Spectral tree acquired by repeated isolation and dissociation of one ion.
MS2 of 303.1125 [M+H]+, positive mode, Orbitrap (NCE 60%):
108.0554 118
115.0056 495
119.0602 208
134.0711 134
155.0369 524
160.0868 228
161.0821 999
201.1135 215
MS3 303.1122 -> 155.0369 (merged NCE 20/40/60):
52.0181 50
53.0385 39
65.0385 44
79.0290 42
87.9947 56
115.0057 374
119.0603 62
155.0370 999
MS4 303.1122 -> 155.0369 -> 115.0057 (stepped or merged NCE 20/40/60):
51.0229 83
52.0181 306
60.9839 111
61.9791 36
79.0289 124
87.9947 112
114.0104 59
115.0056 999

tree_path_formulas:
C14H16ClN6+ -(C7H8N4)-> C7H8ClN2+ -(C3H4)-> C4H4ClN2+
Elemental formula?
C14H15ClN6
Write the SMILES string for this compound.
C1C(Cn2cc(Cl)cn2)CN1c1cc(C)nc2ccnn12
